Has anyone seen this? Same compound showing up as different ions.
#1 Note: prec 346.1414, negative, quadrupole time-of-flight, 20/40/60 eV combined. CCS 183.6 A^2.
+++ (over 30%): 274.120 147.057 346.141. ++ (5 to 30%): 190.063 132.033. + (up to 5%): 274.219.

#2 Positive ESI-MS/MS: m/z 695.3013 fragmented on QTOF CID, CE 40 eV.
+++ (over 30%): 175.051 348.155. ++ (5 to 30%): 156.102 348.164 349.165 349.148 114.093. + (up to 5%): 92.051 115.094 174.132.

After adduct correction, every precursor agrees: 347.1487 from 346.1414 as [M-H]-; 347.1470 from 695.3013 as [2M+H]+.
- Composition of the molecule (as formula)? C17H21N3O5
- Which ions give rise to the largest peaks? from the [M-H]- precursor, 274.120 C14H16N3O3-, 190.063 C9H8N3O2-, 147.057 C8H7N2O-, 132.033 C7H4N2O-
- Predicted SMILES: O=c1[nH]c2ccc(C(=O)N(CCC(=O)O)CC3CCCO3)cc2n1C
- Identity: 3-[1-(3-methyl-2-oxo-2,3-dihydro-1H-1,3-benzodiazol-5-yl)-N-[(oxolan-2-yl)methyl]formamido]propanoic acid
